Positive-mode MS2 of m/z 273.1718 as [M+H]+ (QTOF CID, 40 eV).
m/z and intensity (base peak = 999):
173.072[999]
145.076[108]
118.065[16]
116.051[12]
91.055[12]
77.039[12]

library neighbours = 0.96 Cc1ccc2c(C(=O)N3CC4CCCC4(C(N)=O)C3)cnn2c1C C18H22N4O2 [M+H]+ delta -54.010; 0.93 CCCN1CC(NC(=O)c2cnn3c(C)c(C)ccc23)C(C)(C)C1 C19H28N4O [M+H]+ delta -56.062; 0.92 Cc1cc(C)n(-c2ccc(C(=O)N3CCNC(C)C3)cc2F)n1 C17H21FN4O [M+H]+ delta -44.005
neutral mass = 272.1637
formula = C15H20N4O
precursor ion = C15H21N4O+
groups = amide, primary amine, pyridine, piperidine, pyrazole
smiles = Cc1ccc2c(C(=O)N3CCCC(N)C3)cnn2c1C
